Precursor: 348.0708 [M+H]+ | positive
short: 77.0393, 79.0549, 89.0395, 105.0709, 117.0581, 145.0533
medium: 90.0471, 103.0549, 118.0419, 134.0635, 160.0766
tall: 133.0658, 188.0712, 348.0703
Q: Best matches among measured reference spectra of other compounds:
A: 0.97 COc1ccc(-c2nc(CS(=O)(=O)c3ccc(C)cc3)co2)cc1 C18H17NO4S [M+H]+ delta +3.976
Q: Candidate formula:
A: C17H14FNO4S
Q: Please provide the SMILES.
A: COc1ccc(-c2nc(CS(=O)(=O)c3ccc(F)cc3)co2)cc1
Q: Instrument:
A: Bruker timsTOF Pro 2
Q: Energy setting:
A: stepped 20/40/60 eV
Q: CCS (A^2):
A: 176.8
